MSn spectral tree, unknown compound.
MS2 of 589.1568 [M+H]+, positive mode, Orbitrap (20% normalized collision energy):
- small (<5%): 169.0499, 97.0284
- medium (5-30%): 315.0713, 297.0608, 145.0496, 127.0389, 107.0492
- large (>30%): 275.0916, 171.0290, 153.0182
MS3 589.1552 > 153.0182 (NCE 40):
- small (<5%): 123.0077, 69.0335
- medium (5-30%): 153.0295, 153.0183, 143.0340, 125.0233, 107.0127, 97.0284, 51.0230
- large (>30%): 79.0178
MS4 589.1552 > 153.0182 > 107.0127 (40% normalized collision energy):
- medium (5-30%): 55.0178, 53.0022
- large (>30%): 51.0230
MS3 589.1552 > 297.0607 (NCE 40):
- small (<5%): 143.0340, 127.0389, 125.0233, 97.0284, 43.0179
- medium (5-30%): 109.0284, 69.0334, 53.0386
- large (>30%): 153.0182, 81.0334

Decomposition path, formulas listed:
C28H29O14+ -(C21H24O10)-> C7H5O4+ -(CH2O2)-> C6H3O2+
C28H29O14+ -(C15H16O6)-> C13H13O8+
- Provide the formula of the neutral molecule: C28H28O14
- Is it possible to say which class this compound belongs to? Flavonoids / Flavonoid glycosides
- Connectivity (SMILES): O=C(OCC1OC(Oc2cc(O)c(C(=O)CCc3ccc(O)cc3)c(O)c2)C(O)C(O)C1O)c1cc(O)c(O)c(O)c1
